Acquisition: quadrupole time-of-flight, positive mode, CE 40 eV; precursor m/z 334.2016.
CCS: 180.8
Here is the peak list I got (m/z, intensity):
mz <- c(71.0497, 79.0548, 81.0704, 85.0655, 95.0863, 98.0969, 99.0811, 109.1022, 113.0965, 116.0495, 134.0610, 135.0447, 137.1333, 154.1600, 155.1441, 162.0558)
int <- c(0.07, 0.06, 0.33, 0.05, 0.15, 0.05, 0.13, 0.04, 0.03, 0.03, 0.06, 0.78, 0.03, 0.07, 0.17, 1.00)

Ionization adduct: [M+H]+
Theoretical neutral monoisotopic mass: 333.1940
Which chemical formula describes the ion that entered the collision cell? C19H28NO4+
Peak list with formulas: 162.0558 C9H8NO2+; 155.1441 C10H19O+; 135.0447 C8H7O2+; 95.0863 C7H11+; 81.0704 C6H9+
Interpret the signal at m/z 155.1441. C10H19O+
Going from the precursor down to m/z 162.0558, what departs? C10H20O2
Elemental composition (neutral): C19H27NO4
Sum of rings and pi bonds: 7
Functional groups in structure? carboxylic acid; amide; benzene ring
Candidate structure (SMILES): C(=O)(O)c1cccc(CC(=O)NCC2CCCOC2C(C)(C)C)c1
